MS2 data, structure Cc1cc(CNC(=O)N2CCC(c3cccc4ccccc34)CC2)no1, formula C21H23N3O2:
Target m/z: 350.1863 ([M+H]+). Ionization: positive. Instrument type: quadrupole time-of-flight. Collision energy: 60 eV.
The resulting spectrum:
**abundant, >30%** 141.070 [C11H9+], 165.070 [C13H9+], 167.086 [C13H11+]
**less abundant, 5-30%** 115.055, 127.055 [C10H7+], 152.063 [C12H8+], 153.070 [C12H9+], 178.078 [C14H10+], 179.086 [C14H11+], 180.093 [C14H12+]
**low abundance, <5%** 195.069, 222.092 [C15H12NO+]
